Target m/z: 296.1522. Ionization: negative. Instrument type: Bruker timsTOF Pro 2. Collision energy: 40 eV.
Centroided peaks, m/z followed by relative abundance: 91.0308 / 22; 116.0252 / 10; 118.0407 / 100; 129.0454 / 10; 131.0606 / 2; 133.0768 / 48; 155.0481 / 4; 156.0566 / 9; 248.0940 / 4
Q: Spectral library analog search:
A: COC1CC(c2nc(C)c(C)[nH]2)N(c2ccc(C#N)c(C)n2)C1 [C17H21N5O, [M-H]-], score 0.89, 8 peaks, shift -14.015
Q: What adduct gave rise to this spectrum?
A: [M-H]-
Q: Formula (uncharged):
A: C16H19N5O
Q: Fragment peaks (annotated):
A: 248.0940 C14H10N5-; 156.0566 C9H6N3-; 133.0768 C8H9N2-; 129.0454 C8H5N2-; 118.0407 C6H4N3-; 116.0252 C6H2N3-; 91.0308 C5H3N2-
Q: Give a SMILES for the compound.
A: COC1CC(c2nc(C)c(C)[nH]2)N(c2ccc(C#N)cn2)C1
